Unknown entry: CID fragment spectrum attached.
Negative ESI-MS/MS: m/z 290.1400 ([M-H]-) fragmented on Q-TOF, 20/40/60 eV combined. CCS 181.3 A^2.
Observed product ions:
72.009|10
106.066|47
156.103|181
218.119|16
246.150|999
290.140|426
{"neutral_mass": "291.1471", "precursor_ion": "C16H20NO4-", "fragments": "246.150 C15H20NO2-; 156.103 C8H14NO2-; 106.066 C7H8N-", "neutral_losses": "CO2 (carbon dioxide) to 246.150", "formula": "C16H21NO4", "rdbe": "7", "groups": "carboxylic acid; amide; benzene ring", "smiles": "Cc1ccc(NC(=O)C2OCCC2C(C)C)cc1C(=O)O", "name": "rac-2-methyl-5-[(2R,3R)-3-(propan-2-yl)oxolane-2-amido]benzoic acid"}
